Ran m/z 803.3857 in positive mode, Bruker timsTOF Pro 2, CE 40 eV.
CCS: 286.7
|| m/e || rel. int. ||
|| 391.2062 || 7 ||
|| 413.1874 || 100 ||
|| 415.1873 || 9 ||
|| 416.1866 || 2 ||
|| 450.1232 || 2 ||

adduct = [2M+Na]+
neutral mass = 390.1977
formula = C21H30N2O3S
